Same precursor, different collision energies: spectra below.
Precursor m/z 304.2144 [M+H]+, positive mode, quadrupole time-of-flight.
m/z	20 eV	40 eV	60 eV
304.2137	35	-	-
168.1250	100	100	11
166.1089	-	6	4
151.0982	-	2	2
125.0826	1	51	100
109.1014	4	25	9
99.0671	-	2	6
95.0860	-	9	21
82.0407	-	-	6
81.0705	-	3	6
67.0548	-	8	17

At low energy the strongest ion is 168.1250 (C7H14N5+), but at high energy 125.0826 (C5H9N4+) outgrows it.
1. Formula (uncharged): C16H25N5O
2. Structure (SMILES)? n1c(C)n[nH]c1N1CCN(C(=O)CC2CC3CCC2C3)CC1
3. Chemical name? 2-{bicyclo[2.2.1]heptan-2-yl}-1-[4-(3-methyl-1H-1,2,4-triazol-5-yl)piperazin-1-yl]ethan-1-one
